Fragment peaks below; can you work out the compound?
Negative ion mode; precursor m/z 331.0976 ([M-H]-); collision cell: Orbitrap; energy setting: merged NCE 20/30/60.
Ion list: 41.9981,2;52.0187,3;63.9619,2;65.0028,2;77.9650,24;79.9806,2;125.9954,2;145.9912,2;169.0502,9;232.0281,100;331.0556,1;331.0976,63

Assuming [M-H]-, what neutral mass results? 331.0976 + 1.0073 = 332.1049 Da.
Candidates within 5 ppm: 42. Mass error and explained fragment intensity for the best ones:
C11H14F2N6O4 +1.3 ppm, 80%
C13H20N2O6S +2.0 ppm, 100%
C16H17ClN4O2 +2.6 ppm, 80%
C11H22F2N2O3S2 +2.7 ppm, 99%
C8H21ClN6O4S +4.6 ppm, 92%
Of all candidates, C13H20N2O6S explains the product ions best (+2.0 ppm, RDBE 5).
Breaking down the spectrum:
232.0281 C8H10NO5S-, loss of C5H9NO
77.9650 NO2S-, loss of C13H19NO4
52.0187 C3H2N-, loss of C10H17NO6S
Proposed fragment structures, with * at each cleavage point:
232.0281 *NS(=O)(=O)c1ccc(C(=O)OC(C)C)o1
77.9650 *NS(*)(=O)=O
On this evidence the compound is isopropyl 5-({[(butylamino)carbonyl]amino}sulfonyl)-2-furoate (C13H20N2O6S), SMILES CCCCNC(=O)NS(=O)(=O)c1ccc(C(=O)OC(C)C)o1.
